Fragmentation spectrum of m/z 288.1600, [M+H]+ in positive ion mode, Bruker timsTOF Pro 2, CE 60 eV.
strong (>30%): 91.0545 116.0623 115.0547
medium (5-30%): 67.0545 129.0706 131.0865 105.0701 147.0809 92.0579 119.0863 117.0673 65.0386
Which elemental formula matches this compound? C17H21NO3
Report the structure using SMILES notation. Cc1cccc(CC(CNC(=O)C2CC=CC2)C(=O)O)c1
